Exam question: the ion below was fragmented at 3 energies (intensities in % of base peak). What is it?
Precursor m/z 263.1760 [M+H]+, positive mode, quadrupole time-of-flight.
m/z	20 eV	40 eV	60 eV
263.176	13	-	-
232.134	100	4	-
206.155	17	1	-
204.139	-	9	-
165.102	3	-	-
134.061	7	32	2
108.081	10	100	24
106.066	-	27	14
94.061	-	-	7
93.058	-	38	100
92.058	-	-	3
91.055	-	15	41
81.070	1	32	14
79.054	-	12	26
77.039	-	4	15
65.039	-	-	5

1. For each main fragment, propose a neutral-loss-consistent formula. 232.134 C14H18NO2+, 206.155 C13H20NO+, 134.061 C8H8NO+, 108.081 C7H10N+, 106.066 C7H8N+, 91.055 C7H7+, 81.070 C6H9+, 79.054 C6H7+
2. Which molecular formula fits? C15H22N2O2
3. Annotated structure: CNC(=O)c1cccc(NC(=O)CCC(C)C)c1C
